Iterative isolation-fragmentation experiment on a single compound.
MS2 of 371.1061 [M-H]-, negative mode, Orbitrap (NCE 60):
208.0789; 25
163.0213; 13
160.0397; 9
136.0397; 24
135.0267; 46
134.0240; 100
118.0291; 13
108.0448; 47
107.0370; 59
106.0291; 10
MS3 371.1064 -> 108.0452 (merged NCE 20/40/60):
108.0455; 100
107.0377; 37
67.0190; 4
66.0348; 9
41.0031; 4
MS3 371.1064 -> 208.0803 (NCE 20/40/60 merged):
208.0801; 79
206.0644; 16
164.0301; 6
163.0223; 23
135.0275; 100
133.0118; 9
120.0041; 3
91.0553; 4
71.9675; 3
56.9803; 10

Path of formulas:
C19H19N2O4S- -(C13H13NO3S)-> C6H6NO-
C19H19N2O4S- -(C8H5NO3)-> C11H14NOS-
What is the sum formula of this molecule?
C19H20N2O4S
What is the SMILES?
CN(C)C(=O)c1cc2c(s1)CCC(C(=O)Nc1ccc3c(c1)OCO3)C2
Assigned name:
N5-(2H-1,3-BENZODIOXOL-5-YL)-N2,N2-DIMETHYL-4,5,6,7-TETRAHYDRO-1-BENZOTHIOPHENE-2,5-DICARBOXAMIDE
